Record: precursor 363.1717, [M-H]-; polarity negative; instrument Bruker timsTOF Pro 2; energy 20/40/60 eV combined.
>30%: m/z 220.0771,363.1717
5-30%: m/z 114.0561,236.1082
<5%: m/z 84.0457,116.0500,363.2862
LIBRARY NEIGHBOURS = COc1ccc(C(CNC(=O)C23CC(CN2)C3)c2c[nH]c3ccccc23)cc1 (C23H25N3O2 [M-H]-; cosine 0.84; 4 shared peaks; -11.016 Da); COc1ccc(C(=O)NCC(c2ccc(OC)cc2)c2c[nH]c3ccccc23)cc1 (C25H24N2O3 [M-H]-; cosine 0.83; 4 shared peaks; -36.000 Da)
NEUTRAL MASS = 364.1787
FORMULA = C22H24N2O3
PRECURSOR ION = C22H23N2O3-
RDBE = 12
SMILES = COc1ccc(C(CNC(=O)C2CCOC2)c2c[nH]c3ccccc23)cc1
